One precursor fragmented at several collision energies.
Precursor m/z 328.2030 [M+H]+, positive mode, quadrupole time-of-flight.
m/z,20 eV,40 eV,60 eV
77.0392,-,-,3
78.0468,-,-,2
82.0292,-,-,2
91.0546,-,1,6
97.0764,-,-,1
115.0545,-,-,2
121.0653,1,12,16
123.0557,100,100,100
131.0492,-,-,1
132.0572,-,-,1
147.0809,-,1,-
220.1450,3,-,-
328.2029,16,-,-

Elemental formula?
C19H25N3O2
Top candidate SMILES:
n1cc(C(=O)N2CCCCCC2c2ccc(OC)cc2)c(C)n1C
